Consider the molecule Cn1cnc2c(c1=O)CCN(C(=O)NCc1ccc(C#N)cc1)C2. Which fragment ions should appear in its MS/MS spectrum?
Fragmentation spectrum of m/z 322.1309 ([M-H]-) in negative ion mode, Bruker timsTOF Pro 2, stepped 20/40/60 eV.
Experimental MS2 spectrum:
322.131, 15 C17H16N5O2-; 279.125, 12 C16H15N4O-; 192.077, 71 C9H10N3O2-; 164.083, 100 C8H10N3O-; 157.041, 93 C9H5N2O-; 148.053, 3 C7H6N3O-; 137.073, 11 C7H9N2O-; 135.057, 35 C7H7N2O-; 131.062, 2 C8H7N2-; 129.046, 5 C8H5N2-; 109.043, 2 C5H5N2O-; 102.035, 42 C7H4N-
CCS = 183.7
